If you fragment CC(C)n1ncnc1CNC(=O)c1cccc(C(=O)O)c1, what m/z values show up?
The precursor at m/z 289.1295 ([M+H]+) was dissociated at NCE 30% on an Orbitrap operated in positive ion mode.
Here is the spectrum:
82.0397 6 C3H4N3+
100.0501 12
124.0866 9 C6H10N3+
142.0972 4
149.0230 100 C8H5O3+
229.0719 25 C11H9N4O2+
247.0825 19 C11H11N4O3+
289.1295 4 C14H17N4O3+
